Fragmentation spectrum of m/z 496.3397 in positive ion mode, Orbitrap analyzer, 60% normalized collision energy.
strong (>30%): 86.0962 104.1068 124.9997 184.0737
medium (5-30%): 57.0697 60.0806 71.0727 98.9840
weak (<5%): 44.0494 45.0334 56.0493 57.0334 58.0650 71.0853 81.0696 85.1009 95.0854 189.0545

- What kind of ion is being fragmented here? [M]+
- Suggest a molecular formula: C24H51NO7P+
- Proposed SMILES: CCCCCCCCCCCCCCCC(=O)OCC(O)COP(=O)(O)OCC[N+](C)(C)C
